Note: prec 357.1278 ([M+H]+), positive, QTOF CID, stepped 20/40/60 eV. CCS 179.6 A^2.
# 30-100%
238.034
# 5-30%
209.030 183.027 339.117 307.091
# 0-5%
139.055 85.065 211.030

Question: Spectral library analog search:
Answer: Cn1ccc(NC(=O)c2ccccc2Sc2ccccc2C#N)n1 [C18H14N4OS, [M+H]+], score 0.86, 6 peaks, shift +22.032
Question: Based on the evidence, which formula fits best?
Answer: C19H20N2O3S
Question: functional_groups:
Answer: amide, alcohol, methoxy, nitrile, benzene ring
Question: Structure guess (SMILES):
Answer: COCC(C)(O)CNC(=O)c1ccccc1Sc1ccccc1C#N
